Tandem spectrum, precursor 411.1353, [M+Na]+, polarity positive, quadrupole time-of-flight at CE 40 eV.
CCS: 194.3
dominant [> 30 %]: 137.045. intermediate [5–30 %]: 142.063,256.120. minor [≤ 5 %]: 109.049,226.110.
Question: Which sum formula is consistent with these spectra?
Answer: C20H24N2O4S
Question: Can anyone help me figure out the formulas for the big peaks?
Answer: 142.063 C8H9NNa+; 137.045 C5H8NNaO2+
Question: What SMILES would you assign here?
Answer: Cc1ccc(S(=O)(=O)N(CC(=O)N2CCOCC2)c2ccccc2C)cc1
Question: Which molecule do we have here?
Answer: 4-methyl-N-(2-methylphenyl)-N-[2-(morpholin-4-yl)-2-oxoethyl]benzene-1-sulfonamide
